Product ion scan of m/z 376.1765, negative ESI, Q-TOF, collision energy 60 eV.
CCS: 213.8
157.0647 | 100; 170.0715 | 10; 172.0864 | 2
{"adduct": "[M-H]-", "formula": "C21H23N5O2", "precursor_ion": "C21H22N5O2-", "smiles": "CC(=O)N(C)Cc1cccc(NC(=O)Cc2nnc(-c3ccccc3)n2C)c1", "name": "N-methyl-N-({3-[2-(4-methyl-5-phenyl-4H-1,2,4-triazol-3-yl)acetamido]phenyl}methyl)acetamide"}
